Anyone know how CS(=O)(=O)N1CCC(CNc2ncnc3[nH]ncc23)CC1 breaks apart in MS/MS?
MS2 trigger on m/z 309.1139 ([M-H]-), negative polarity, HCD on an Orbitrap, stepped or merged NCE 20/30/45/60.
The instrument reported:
309.1141  999; 134.0470  759; 231.1365  391; 146.0469  119; 92.0250  108; 93.9964  84; 133.0391  68; 107.0359  61
